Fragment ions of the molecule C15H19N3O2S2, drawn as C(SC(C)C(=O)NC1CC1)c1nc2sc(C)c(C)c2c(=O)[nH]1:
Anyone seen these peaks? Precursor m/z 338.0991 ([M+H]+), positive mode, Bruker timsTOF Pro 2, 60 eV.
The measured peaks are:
MINOR (below 5%): 92.050 99.027 111.027 150.038 178.033 179.028. INTERMEDIATE (5-30%): 126.038 138.038 151.033 154.033 163.033 164.016 170.010 181.044 193.044 197.021 225.016. DOMINANT (above 30% of base peak): 166.033.
